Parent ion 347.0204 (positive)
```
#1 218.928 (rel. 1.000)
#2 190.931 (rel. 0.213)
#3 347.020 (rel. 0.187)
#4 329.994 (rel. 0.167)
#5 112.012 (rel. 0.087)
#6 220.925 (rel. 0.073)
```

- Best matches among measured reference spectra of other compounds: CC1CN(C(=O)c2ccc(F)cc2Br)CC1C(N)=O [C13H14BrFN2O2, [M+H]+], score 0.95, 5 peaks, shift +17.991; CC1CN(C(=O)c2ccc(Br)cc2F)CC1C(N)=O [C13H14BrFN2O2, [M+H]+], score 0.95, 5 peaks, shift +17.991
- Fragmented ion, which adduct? [M+H]+
- Monoisotopic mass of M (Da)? 346.0128
- From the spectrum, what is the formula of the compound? C13H13BrF2N2O2
- Fragment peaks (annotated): 329.994 C13H11BrF2NO2+; 218.928 C7H2BrF2O+; 190.931 C6H2BrF2+; 112.012 C6H2F2+
- Enter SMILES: CC1CN(C(=O)c2cc(F)c(F)cc2Br)CC1C(N)=O
- Name: (3S,4S)-1-(2-bromo-4,5-difluorobenzoyl)-4-methylpyrrolidine-3-carboxamide
- MS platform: Bruker timsTOF Pro 2
- Which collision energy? 20/40/60 eV combined
- Collision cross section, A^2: 161.9
